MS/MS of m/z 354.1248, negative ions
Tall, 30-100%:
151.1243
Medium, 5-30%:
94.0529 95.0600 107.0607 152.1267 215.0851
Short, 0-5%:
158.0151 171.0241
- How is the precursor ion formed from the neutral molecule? [M-H]-
- Candidate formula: C14H21N5O4S
- Fragmentation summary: 215.0851 C9H15N2O2S-, 151.1243 C9H15N2-, 95.0600 C5H7N2-
- Tentative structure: Cc1nn(CC(C)C)c(C)c1S(=O)(=O)Nc1cnn(C)c1C(=O)O
- Library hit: 4-[3,5-dimethyl-1-(2-methylpropyl)-1H-pyrazole-4-sulfonamido]-1-methyl-1H-pyrazole-5-carboxylic acid
- Which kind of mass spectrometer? Bruker timsTOF Pro 2
- Energy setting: 60 eV
- Collision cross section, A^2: 182.8
